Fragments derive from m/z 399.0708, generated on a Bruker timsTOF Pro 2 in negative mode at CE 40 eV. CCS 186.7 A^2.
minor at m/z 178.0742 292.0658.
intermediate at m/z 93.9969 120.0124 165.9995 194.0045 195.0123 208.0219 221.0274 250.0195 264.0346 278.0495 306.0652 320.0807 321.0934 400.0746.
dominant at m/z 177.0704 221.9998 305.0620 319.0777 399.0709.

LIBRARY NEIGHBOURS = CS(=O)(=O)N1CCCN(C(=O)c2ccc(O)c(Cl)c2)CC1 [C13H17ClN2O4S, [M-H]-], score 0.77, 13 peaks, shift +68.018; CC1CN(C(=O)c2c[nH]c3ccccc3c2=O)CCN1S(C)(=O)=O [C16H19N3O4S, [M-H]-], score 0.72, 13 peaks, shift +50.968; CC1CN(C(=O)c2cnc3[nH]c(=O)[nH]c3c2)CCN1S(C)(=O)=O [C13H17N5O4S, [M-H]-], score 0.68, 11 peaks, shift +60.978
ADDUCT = [M-H]-
NEUTRAL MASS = 400.0772
FORMULA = C16H18ClFN4O3S
GROUPS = amide; sulfonamide; benzene ring; piperazine; pyrazole; aryl fluoride; aryl chloride
SMILES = CC1CN(C(=O)c2c[nH]nc2-c2ccc(F)c(Cl)c2)CCN1S(C)(=O)=O
NAME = (2S)-4-[3-(3-chloro-4-fluorophenyl)-1H-pyrazole-4-carbonyl]-1-methanesulfonyl-2-methylpiperazine
